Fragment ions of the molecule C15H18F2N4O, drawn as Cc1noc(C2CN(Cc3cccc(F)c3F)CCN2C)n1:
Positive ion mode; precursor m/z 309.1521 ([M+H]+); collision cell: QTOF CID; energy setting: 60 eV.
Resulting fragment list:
strong (>30%): 127.036
medium (5-30%): 98.084 101.020
weak (<5%): 70.066 83.061 97.076 107.030
